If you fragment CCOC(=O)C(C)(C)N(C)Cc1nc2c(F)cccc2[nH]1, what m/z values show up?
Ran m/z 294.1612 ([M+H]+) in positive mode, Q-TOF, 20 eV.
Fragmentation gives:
<pre>
• 158.118 → 100
• 294.162 → 35
• 220.125 → 28
• 146.118 → 27
• 130.123 → 18
• 149.051 → 5
• 180.094 → 4
</pre>
CCS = 169.4
